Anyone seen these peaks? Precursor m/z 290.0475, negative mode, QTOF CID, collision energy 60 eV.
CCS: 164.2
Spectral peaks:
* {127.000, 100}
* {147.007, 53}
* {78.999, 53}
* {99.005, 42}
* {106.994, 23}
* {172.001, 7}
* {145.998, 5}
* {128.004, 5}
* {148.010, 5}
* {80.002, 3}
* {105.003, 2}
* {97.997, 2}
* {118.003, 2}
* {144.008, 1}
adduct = [M-H]-
neutral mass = 291.0541
formula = C12H12F3NO2S
smiles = O=C(NC1CCCSC1)c1cc(F)c(F)c(O)c1F
